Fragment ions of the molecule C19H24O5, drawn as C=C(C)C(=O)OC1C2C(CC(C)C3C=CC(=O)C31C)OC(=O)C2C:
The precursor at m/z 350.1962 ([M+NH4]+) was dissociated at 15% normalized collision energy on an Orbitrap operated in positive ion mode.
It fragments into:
> 30 % at m/z 247.1329 [C15H19O3+].
5–30 % at m/z 229.1226 [C15H17O2+],333.1697 [C19H25O5+],201.1276 [C14H17O+],173.0965 [C12H13O+].
≤ 5 % at m/z 219.1383 [C14H19O2+].
